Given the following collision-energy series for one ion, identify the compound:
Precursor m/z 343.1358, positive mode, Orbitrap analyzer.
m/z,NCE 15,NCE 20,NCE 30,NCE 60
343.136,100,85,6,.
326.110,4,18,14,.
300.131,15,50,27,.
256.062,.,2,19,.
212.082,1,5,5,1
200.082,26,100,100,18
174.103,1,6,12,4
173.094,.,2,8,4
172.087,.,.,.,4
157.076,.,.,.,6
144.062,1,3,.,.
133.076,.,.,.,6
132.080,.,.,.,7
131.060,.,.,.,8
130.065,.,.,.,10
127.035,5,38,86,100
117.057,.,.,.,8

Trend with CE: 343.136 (C18H17F2N4O+) dominant early, 127.035 (C7H5F2+) dominant late.
Question: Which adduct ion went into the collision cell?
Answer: [M+H]+
Question: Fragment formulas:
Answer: 326.110 C18H14F2N3O+; 200.082 C11H10N3O+; 174.103 C10H12N3+; 127.035 C7H5F2+
Question: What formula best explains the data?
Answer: C18H16F2N4O
Question: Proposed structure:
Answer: Cc1cc(NC(=O)NCc2ccc(F)c(F)c2)nn1-c1ccccc1
